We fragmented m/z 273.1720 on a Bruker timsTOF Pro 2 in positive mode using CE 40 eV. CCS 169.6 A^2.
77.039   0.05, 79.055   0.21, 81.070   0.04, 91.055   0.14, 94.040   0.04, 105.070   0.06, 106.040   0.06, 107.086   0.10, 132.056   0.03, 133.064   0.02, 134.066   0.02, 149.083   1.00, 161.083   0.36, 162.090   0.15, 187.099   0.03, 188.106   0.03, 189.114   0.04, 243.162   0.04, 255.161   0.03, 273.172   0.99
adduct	[M+H]+
neutral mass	272.1637
candidate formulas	C7H22ClFN8 (+2.7 ppm), C15H20N4O (+3.7 ppm), C12H24N4OS (-8.7 ppm); 11 CHNOPSFCl formulas within 10 ppm
formula	C15H20N4O
fragments	161.083 C8H9N4+; 149.083 C7H9N4+; 79.055 C6H7+
groups	alcohol; nitrile; piperidine; pyrimidine
smiles	CCc1nc(C#N)cc(N2CC3CCC2C(CO)C3)n1
